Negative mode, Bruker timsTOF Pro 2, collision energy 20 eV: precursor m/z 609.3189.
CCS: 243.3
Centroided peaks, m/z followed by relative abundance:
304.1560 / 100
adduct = [2M-H]-
formula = C17H23NO4
fragments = 304.1560 C17H22NO4-
